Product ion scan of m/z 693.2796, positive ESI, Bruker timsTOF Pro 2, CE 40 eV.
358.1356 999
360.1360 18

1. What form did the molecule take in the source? [2M+Na]+
2. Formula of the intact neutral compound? C17H19F2N3O2
3. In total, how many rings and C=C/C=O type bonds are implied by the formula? 9
